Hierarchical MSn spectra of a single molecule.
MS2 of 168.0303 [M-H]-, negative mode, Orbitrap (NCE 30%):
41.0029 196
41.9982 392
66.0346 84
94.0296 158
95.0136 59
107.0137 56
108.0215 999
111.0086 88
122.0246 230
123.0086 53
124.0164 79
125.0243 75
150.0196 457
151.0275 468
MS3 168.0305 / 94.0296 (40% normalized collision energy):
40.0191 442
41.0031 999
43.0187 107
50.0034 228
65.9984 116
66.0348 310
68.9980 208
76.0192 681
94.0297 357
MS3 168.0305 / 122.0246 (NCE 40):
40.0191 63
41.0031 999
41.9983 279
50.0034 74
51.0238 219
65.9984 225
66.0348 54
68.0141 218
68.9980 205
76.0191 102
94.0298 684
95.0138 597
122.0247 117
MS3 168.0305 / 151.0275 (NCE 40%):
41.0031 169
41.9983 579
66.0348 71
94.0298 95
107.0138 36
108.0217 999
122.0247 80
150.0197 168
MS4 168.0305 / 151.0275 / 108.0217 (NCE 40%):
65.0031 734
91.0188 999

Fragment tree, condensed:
C7H6NO4-, minus CH2O2 gives C6H4NO2-
C7H6NO4-, minus HO gives C7H5NO3-, minus CHNO gives C6H4O2-
1. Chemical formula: C7H7NO4
2. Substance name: Didox
3. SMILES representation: O=C(NO)c1ccc(O)c(O)c1
